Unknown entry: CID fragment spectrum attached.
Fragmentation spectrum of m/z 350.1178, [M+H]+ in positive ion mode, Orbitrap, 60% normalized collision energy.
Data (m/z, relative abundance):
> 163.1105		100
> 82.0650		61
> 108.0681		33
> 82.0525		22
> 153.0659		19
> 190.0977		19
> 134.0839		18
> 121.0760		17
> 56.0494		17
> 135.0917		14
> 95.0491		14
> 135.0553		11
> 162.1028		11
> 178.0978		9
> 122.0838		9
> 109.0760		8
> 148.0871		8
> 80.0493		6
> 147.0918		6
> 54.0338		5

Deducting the [M+H]+ adduct from the precursor gives 350.1178 - 1.0073 = 349.1105 Da.
Taking C16H19N3O4S from the 44 candidates at 5 ppm (+2.6 ppm error, RDBE 9).
With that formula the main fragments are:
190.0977 C10H12N3O+, loss of C6H8O3S
163.1105 C9H13N3+, loss of C7H7O4S
153.0659 C7H9N2O2+, loss of C9H11NO2S
134.0839 C8H10N2+, loss of C8H10NO4S
108.0681 C6H8N2+, loss of C10H12NO4S
82.0650 C5H8N+, loss of C11H12N2O4S
82.0525 C4H6N2+, loss of C12H14NO4S
Pieces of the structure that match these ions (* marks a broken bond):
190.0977 *C(=O)c1nc(C2CCN(*)CC2)[nH]c1C
163.1105 *c1nc(C2CCN(*)CC2)[nH]c1C
82.0650 *C1CCN(*)CC1
82.0525 *c1nc(*)c(C)[nH]1
Everything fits Cc1[nH]c(C2CCN(S(=O)(=O)c3ccccc3)CC2)nc1C(=O)O, a C16H19N3O4S molecule.
